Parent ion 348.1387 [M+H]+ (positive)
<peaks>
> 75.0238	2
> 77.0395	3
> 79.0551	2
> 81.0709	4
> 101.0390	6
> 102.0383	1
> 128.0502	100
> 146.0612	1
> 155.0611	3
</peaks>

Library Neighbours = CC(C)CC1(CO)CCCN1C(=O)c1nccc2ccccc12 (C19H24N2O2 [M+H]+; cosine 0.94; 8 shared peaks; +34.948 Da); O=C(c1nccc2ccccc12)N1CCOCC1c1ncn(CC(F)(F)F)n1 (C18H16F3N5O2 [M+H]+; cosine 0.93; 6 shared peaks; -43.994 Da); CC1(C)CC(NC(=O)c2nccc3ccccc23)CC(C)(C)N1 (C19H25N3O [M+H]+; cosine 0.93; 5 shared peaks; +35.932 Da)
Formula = C17H21N3O3S
Diagnostic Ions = 77.0395 = phenyl
Smiles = CS(=O)(=O)NC1CCCC1CNC(=O)c1nccc2ccccc12
Name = N-[(2-methanesulfonamidocyclopentyl)methyl]isoquinoline-1-carboxamide
Instrument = Bruker timsTOF Pro 2
Collision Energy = 60 eV
Ccs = 176.0
